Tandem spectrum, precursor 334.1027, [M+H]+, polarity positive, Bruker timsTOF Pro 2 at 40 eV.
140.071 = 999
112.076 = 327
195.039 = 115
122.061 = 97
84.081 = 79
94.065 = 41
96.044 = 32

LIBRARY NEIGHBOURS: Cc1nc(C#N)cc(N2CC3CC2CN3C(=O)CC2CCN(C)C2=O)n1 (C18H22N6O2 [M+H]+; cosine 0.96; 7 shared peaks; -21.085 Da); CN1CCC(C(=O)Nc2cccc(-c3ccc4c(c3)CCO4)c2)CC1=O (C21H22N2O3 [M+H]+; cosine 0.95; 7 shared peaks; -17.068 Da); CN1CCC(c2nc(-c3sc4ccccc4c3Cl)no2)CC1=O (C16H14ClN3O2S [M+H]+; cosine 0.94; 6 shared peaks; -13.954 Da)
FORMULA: C16H16FN3O2S
DIAGNOSTIC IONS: 84.081 = tetrahydropyridinium (piperidine type)
RDBE: 10
GROUPS: amide; lactam; benzene ring; thiazole; aryl fluoride
SMILES: CN1CCC(C(=O)Nc2ncc(-c3cccc(F)c3)s2)CC1=O
